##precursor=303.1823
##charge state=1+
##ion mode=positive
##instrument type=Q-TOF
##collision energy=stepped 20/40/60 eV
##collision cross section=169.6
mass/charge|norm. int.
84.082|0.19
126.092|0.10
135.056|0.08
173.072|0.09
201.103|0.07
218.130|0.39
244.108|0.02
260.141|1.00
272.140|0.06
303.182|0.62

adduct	[M+H]+
formula	C16H22N4O2
smiles	c1ccc2[nH]c(=O)n(C3CCN(C(=O)CCNC)CC3)c2c1
name	1-{1-[3-(methylamino)propanoyl]piperidin-4-yl}-2,3-dihydro-1H-1,3-benzodiazol-2-one
